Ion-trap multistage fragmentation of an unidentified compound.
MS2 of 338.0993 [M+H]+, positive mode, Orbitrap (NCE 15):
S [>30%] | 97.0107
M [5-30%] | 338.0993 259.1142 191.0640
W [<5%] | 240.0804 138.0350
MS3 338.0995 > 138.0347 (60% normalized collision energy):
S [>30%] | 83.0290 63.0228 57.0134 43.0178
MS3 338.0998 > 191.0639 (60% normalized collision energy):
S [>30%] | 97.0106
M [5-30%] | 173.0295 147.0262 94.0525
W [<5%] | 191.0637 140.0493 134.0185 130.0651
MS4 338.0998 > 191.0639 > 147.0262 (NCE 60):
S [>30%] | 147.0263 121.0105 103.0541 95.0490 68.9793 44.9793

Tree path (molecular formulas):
C15H20N3O2S2+ -(C5H9NO2S)-> C10H11N2S+ -(CH4N2)-> C9H7S+
formula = C15H19N3O2S2
smiles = CS(=O)(=O)c1ccc(N2CCN(Cc3cccs3)CC2)nc1
